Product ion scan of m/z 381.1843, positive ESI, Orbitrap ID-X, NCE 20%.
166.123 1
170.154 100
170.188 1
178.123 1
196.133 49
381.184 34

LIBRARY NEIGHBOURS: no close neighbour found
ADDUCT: [M+H]+
CANDIDATE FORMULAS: C19H28N2O4S (+0.1 ppm), C22H24F4O (+1.8 ppm), C12H25FN8O3S (+4.2 ppm), C10H27F3N8S2 (+4.7 ppm); 43 CHNOPSFCl formulas within 5 ppm
FORMULA: C19H28N2O4S
FRAGMENTS: 196.133 C11H18NO2+, 170.154 C10H20NO+
SMILES: CS(=O)(=O)c1ccc(CNC(=O)N2CCC(C3CCOCC3)CC2)cc1
